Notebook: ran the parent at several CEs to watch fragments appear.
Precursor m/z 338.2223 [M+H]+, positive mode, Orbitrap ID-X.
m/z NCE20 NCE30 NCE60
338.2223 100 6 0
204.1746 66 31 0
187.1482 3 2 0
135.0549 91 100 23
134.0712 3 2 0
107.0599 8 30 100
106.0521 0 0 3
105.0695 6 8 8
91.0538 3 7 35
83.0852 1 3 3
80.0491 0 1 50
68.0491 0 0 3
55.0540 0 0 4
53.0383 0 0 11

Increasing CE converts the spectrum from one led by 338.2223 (C21H28N3O+) to one led by 107.0599 (C6H7N2+).
{"formula": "C21H27N3O", "smiles": "O=C(NCC1(Cc2ccccc2)CCCCC1)C1CC1c1c[nH]cn1", "name": "rac-(1R,2R)-N-[(1-benzylcyclohexyl)methyl]-2-(1H-imidazol-4-yl)cyclopropane-1-carboxamide"}
